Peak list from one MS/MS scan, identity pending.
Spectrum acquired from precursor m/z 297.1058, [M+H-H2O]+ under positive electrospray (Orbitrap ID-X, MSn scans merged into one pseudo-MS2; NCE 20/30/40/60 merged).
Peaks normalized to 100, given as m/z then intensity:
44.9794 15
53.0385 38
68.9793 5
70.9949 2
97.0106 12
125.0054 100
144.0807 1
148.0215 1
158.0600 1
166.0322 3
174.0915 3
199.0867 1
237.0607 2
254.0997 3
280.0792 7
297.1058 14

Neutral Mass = 314.1089
Precursor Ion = C17H17N2OS+
Fragments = 280.0792 C17H14NOS+; 125.0054 C6H5OS+; 97.0106 C5H5S+
Neutral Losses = H3N (ammonia) to 280.0792
Formula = C17H18N2O2S
Rdbe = 10
Groups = amide; alcohol; benzene ring; indole; thiophene
Smiles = Cc1csc(C(=O)NCC(O)c2cn(C)c3ccccc23)c1
